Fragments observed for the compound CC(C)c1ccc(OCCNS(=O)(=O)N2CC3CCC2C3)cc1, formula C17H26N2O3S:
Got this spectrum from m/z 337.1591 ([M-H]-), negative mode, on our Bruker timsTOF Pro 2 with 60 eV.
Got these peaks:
119.0502 6 C8H7O-
120.0571 13 C8H8O-
135.0811 100 C9H11O-
Collision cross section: 189.6
